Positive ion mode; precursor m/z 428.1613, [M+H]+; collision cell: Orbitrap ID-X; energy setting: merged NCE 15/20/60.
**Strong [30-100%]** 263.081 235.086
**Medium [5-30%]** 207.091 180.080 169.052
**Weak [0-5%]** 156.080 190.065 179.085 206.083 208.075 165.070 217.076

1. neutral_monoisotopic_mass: 427.1532
2. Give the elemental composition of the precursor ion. C25H22N3O4+
3. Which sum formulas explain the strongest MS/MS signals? 263.081 C16H11N2O2+, 235.086 C15H11N2O+, 207.091 C14H11N2+, 169.052 C11H7NO+, 156.080 C11H10N+
4. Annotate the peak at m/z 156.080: C11H10N+
5. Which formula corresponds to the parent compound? C25H21N3O4
6. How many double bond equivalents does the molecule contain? 17
7. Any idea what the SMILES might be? O=C(Cn1nc(-c2ccc3ccccc3c2)ccc1=O)NC(Cc1ccccc1)C(=O)O
